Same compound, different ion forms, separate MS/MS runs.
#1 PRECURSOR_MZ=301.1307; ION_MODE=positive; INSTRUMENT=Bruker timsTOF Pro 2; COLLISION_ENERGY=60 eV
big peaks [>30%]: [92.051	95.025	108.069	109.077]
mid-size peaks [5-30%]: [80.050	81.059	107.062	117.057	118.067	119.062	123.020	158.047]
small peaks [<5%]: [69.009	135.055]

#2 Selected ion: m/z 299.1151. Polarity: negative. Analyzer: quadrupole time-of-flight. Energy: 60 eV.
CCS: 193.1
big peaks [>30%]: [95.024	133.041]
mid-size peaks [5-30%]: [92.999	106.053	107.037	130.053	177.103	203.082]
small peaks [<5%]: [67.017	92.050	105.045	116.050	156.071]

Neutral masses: 300.1234 from 301.1307 as [M+H]+, 300.1224 from 299.1151 as [M-H]-.
FORMULA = C15H16N4O3
FRAGMENTS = from the [M+H]+ precursor, 109.077 C6H9N2+, 108.069 C6H8N2+, 107.062 C6H7N2+, 95.025 C4H3N2O+, 92.051 C6H6N+
SMILES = CC(C)C(=O)Nc1ccc(NC(=O)c2ccc(=O)[nH]n2)cc1
